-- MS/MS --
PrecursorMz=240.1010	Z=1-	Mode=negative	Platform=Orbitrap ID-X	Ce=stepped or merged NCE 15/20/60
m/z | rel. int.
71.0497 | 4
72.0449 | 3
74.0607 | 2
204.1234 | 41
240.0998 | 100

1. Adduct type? [M+Cl]-
2. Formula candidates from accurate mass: C9H19NO4 (+0.9 ppm)
3. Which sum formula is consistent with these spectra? C9H19NO4
4. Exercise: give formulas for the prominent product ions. 204.1234 C9H18NO4-, 71.0497 C4H7O-
5. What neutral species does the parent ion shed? ClH (hydrogen chloride) to 204.1234
6. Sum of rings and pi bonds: 1
7. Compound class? Lipids and lipid-like molecules > Fatty Acyls > Fatty amides
8. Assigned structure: CC(C)(CO)C(O)C(=O)NCCCO
